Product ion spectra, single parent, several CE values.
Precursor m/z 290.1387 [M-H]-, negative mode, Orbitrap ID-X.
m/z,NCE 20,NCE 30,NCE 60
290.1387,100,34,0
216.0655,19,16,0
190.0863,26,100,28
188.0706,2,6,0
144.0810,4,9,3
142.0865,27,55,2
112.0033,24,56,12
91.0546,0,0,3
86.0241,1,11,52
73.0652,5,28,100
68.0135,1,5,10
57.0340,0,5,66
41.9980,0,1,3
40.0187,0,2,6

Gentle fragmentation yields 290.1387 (C16H20NO4-) as the main ion, while stronger fragmentation makes 73.0652 (C4H9O-) the main ion.
{"fragments": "216.0655 C12H10NO3-, 190.0863 C11H12NO2-, 142.0865 C7H12NO2-, 112.0033 C4H2NO3-, 86.0241 C3H4NO2-, 73.0652 C4H9O-, 68.0135 C3H2NO-, 57.0340 C3H5O-", "formula": "C16H21NO4", "smiles": "CC(C)(C)OC(=O)N1CC(c2ccccc2)CC1C(=O)O"}
